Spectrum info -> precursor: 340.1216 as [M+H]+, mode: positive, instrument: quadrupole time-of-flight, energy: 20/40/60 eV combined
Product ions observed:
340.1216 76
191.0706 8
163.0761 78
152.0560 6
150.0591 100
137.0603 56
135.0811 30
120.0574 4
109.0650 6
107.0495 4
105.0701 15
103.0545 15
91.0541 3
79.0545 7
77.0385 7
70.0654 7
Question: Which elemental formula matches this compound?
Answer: C16H21NO5S
Question: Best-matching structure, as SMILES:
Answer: O1CC(C(=O)N2CCC(S(C)(=O)=O)C2)Cc2ccc(OC)cc21
